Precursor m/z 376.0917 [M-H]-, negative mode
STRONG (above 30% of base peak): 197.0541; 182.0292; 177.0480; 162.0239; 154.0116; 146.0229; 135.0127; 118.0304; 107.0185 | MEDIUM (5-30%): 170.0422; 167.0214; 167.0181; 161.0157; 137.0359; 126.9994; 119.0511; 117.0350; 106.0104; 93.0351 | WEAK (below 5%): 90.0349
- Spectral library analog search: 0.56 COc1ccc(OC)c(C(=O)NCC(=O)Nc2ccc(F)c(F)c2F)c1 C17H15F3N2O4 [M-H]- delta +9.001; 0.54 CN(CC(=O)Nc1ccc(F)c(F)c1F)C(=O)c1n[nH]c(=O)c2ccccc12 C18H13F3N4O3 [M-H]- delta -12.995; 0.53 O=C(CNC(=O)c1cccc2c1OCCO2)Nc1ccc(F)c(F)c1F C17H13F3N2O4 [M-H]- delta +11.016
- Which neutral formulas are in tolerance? C18H14F3N3O3 (+0.7 ppm), C15H16ClN7O3 (-3.5 ppm), C21H19N3S2 (-8.1 ppm), C21H11N7O (-9.4 ppm), C15H18ClF2N3O4 (+9.5 ppm); 127 CHNOPSFCl formulas within 10 ppm
- Give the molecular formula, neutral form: C18H14F3N3O3
- Top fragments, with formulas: 182.0292 C8H4F2N2O-; 146.0229 C6H3F3N-; 135.0127 C7H2FNO-
- Can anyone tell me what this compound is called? 2-[2-(1,2-benzoxazol-3-yl)-N-methylacetamido]-N-(2,3,4-trifluorophenyl)acetamide
- SMILES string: CN(CC(=O)Nc1ccc(F)c(F)c1F)C(=O)Cc1noc2ccccc12
- Which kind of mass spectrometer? Bruker timsTOF Pro 2
- Which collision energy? 60 eV
- Collision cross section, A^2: 182.4
